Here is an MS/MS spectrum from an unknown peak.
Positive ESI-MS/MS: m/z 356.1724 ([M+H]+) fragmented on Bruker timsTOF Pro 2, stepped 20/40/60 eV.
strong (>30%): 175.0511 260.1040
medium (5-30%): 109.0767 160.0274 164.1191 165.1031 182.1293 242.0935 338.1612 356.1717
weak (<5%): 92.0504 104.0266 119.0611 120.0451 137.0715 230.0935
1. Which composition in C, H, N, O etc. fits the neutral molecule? C18H21N5O3
2. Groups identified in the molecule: amide, methoxy, benzene ring, pyrazole
3. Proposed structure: COc1cccc2c(C(=O)NC3CCOC3c3cnn(C)c3C)n[nH]c12
